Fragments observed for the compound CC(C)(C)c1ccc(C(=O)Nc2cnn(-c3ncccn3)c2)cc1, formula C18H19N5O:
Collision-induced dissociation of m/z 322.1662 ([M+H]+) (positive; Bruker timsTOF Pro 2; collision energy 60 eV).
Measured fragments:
91.055:46 105.070:45 115.054:12[C9H7+] 117.071:31[C9H9+] 118.078:100[C9H10+] 133.102:12[C10H13+] 146.073:50 161.098:43[C11H13O+]
